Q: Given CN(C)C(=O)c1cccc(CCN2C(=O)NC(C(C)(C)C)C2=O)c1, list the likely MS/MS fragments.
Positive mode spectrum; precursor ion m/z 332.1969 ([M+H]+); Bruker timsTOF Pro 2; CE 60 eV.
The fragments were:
mz,intensity
77.039,50
91.054,22
103.054,100
105.070,55
118.066,19
128.050,23
131.050,35
146.058,20
CCS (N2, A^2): 176.3
